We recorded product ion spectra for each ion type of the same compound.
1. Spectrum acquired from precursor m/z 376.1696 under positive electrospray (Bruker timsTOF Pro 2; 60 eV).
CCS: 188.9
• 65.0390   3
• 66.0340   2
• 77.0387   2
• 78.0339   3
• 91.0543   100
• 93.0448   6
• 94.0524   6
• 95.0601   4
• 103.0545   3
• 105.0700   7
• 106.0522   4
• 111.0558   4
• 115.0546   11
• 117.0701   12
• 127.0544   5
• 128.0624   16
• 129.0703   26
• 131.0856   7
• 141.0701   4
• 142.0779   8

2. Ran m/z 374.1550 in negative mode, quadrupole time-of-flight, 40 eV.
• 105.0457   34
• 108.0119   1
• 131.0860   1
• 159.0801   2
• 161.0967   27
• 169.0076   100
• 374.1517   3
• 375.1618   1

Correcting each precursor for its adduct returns 375.1623 from 376.1696 as [M+H]+, 375.1623 from 374.1550 as [M-H]-.
Question: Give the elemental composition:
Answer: C19H25N3O3S
Question: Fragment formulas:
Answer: from the [M-H]- precursor, 169.0076 C6H5N2O2S-, 161.0967 C11H13O-, 105.0457 C6H5N2-
Question: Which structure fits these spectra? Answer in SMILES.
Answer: CN(C)S(=O)(=O)c1ccc(NCC2(c3ccccc3)CCOCC2)nc1
